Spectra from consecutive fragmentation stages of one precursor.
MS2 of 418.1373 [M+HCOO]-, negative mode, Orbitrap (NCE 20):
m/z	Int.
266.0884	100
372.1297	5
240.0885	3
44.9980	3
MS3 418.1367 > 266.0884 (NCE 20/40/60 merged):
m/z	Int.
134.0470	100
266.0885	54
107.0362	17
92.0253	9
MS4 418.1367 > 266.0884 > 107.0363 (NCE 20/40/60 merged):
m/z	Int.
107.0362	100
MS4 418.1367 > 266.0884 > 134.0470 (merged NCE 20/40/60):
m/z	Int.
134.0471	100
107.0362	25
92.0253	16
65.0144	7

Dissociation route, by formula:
C18H20N5O7- -(C8H8O3)-> C10H12N5O4- -(C5H8O4)-> C5H4N5-
- What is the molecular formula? C17H19N5O5
- npclassifier: Carbohydrates / Nucleosides / Purine nucleos(t)ides
- Can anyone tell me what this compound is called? N6-(4-Hydroxybenzyl)-adenosine
- Translate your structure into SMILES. OCC1OC(n2cnc3c(NCc4ccc(O)cc4)ncnc32)C(O)C1O
